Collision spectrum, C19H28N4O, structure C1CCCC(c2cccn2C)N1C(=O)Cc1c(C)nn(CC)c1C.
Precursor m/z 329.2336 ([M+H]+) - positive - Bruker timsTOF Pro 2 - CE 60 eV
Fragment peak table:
DOMINANT (30-100%): [109.0764 137.1078]
INTERMEDIATE (5-30%): [68.0501 82.0656 84.0814 94.0657]
MINOR (0-5%): [96.0814 107.0734 120.0814 123.0922 132.0810 165.1024]
CCS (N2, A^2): 184.2
